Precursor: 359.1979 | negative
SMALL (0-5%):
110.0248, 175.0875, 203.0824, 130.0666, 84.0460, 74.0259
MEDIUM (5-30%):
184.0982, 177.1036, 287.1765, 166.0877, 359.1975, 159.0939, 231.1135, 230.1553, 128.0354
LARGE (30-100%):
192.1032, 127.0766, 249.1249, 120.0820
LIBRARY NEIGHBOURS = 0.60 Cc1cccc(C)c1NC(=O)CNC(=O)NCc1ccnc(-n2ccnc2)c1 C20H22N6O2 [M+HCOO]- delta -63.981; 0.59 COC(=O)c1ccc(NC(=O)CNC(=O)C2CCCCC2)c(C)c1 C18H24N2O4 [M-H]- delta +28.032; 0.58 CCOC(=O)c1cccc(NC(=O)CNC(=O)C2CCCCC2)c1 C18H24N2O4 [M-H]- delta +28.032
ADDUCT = [M-H]-
FORMULA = C20H28N2O4
GROUPS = ester; amide; benzene ring
SMILES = Cc1cccc(C)c1NC(=O)CNC(=O)C(C)OC(=O)C1CCCCC1
INSTRUMENT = Bruker timsTOF Pro 2
COLLISION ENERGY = stepped 20/40/60 eV
CCS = 186.8
